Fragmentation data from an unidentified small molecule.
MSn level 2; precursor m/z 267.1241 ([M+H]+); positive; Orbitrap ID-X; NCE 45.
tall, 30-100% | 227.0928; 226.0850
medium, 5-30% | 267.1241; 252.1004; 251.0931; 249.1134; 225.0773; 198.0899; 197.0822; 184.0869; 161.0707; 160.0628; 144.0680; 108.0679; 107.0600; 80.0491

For [M+H]+ the neutral molecule weighs 267.1241 - 1.0073 = 266.1168.
Within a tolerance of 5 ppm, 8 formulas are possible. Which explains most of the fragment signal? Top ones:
C15H14N4O +0.2 ppm, 100%
C7H16ClFN8 -0.8 ppm, 74%
C7H18N6O3S +2.7 ppm, 81%
Unlike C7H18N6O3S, C15H14N4O can explain m/z 161.0707, namely as C9H9N2O+.
Given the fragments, C15H14N4O is the most plausible formula (+0.2 ppm; RDBE 11).
Consistent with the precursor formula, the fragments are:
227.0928 C12H11N4O+, loss of C3H4
226.0850 C12H10N4O+, loss of C3H5
198.0899 C11H10N4+, loss of C4H5O
107.0600 C6H7N2+, loss of C9H8N2O
80.0491 C5H6N+, loss of C10H9N3O
Substructure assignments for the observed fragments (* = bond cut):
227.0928 *N1c2ncccc2C(=O)Nc2c(C)ccnc21
226.0850 *N1c2ncccc2C(=O)Nc2c(C)ccnc21
107.0600 *Nc1c(C)ccnc1*
80.0491 *c1cccnc1*
Q: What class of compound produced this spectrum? Amines
Reported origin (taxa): Stachybotrys chartarum, Corynandra viscosa
Confirmed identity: 2-cyclopropyl-7-methyl-2,4,9,15-tetrazatricyclo[9.4.0.03,8]pentadeca-1(15),3(8),4,6,9,11,13-heptaen-10-ol, C15H14N4O, Cc1ccnc2c1NC(=O)c1cccnc1N2C1CC1
